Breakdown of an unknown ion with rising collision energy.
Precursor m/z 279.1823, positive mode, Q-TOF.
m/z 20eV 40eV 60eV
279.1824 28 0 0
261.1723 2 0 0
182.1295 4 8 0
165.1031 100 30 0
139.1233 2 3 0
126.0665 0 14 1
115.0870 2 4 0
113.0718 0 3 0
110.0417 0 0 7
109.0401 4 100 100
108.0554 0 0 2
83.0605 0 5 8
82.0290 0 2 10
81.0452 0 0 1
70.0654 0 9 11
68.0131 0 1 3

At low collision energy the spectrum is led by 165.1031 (C9H13N2O+); at high energy, 109.0401 (C5H5N2O+) takes over.
{"adduct": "[M+H]+", "fragments": "165.1031 C9H13N2O+; 126.0665 C5H8N3O+; 109.0401 C5H5N2O+; 70.0654 C4H8N+", "formula": "C14H22N4O2", "smiles": "C1(NC(=O)c2cn(CCCC)nc2C)CCCNC1=O"}
